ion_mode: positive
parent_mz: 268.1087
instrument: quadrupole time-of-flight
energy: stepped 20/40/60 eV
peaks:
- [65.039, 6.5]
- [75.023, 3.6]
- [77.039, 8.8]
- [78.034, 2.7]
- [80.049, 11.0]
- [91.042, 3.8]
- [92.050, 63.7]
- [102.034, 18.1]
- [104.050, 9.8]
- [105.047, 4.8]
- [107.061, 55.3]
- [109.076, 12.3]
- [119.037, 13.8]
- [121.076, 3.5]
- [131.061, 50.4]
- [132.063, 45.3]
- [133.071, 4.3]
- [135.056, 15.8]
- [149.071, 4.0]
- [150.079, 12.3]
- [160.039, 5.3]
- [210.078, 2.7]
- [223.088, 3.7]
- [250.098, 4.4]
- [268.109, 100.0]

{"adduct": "[M+H]+", "formula": "C15H13N3O2", "smiles": "c1cccc(CNC(=O)COc2ccccc2C#N)n1"}
